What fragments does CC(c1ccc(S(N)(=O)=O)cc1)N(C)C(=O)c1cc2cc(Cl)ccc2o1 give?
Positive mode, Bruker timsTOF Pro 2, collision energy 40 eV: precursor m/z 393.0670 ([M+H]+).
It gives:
strong (>30%): 178.9901 [C9H4ClO2+] 210.0323 [C10H9ClNO2+] 120.0814 184.0431 [C8H10NO2S+] 121.0655
medium (5-30%): 104.0627 [C8H8+] 153.0107 [C8H6ClO+] 103.0548 [C8H7+] 105.0704 [C8H9+] 125.0169
weak (<5%): 79.9808 [H2NO2S+] 167.0190
CCS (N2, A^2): 198.1
